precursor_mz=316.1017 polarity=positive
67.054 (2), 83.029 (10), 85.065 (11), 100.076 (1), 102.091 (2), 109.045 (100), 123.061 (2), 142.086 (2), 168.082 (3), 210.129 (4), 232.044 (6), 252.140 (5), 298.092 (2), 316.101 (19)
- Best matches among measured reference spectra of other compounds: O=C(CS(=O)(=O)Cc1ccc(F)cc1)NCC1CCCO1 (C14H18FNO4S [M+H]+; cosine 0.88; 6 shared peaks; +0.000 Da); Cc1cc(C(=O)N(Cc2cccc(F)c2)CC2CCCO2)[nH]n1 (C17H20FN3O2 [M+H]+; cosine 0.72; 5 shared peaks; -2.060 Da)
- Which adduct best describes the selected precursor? [M+H]+
- Elemental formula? C14H18FNO4S
- Assigned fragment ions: 232.044 C9H11FNO3S+; 109.045 C7H6F+; 85.065 C5H9O+
- Which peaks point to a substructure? 109.045 = fluorobenzyl
- In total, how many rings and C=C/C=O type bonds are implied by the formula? 6
- Proposed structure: O=C(CS(=O)(=O)Cc1cccc(F)c1)NCC1CCCO1
- Instrument: Bruker timsTOF Pro 2
- Which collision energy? 20/40/60 eV combined
- Collision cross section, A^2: 166.6
